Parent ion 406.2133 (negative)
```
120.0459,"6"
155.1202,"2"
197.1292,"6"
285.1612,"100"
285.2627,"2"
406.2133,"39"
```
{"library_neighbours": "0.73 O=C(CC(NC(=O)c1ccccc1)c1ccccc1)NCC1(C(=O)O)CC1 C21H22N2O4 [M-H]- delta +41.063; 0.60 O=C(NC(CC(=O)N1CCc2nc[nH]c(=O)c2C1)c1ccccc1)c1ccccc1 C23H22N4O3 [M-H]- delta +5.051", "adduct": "[M-H]-", "formula": "C24H29N3O3", "fragments": "285.1612 C17H21N2O2-; 197.1292 C10H17N2O2-; 120.0459 C7H6NO-", "smiles": "O=C(CC(NC(=O)c1ccccc1)c1ccccc1)NCC(=O)NC1CCCCC1", "instrument": "Bruker timsTOF Pro 2", "collision_energy": "20 eV", "ccs": "203.0"}
